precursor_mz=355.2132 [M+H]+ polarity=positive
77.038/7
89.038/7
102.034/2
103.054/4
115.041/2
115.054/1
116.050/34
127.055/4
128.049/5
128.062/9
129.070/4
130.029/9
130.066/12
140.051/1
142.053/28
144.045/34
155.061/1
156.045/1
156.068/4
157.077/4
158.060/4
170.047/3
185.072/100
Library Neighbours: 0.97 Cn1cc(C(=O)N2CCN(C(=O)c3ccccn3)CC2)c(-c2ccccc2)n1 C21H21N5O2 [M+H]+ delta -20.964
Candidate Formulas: C13H26N10S (-1.0 ppm), C20H26N4O2 (+1.0 ppm), C13H23FN10O (+5.3 ppm); 39 CHNOPSFCl formulas within 10 ppm
Formula: C20H26N4O2
Diagnostic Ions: 77.038 = phenyl
Rdbe: 10
Smiles: CC1C(N2CCOCC2)CCN1C(=O)c1cn(C)nc1-c1ccccc1
Instrument: Bruker timsTOF Pro 2
Collision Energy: 60 eV
Ccs: 184.7
